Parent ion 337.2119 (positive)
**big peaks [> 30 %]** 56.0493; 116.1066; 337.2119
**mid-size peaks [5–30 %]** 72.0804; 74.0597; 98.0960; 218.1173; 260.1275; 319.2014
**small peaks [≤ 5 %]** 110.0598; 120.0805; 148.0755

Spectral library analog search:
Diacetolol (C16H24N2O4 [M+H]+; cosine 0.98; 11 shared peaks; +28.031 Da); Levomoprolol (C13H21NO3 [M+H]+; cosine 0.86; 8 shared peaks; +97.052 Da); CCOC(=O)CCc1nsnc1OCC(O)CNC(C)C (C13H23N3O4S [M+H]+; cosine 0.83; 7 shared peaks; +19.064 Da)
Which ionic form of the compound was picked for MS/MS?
[M+H]+
Based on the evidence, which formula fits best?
C18H28N2O4
Which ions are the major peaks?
116.1066 C6H14NO+, 98.0960 C6H12N+, 74.0597 C3H8NO+, 72.0804 C4H10N+, 56.0493 C3H6N+
Report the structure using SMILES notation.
CCCC(=O)Nc1ccc(OCC(O)CNC(C)C)c(C(C)=O)c1
Name:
acebutolol
Instrument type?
Orbitrap ID-X
Energy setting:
merged NCE 20/30/60
